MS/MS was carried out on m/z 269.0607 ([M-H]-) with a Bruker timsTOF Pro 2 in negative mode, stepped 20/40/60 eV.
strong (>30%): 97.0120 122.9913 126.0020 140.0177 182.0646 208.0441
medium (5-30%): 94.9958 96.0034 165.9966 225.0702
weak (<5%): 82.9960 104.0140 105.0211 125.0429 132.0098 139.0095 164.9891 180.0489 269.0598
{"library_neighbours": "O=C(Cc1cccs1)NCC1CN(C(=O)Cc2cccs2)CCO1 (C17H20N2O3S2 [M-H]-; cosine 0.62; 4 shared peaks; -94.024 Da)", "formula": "C11H14N2O4S", "smiles": "CCCN(CC(=O)O)C(=O)c1ccc(C(N)=O)s1", "name": "2-[1-(5-carbamoylthiophen-2-yl)-N-propylformamido]acetic acid"}
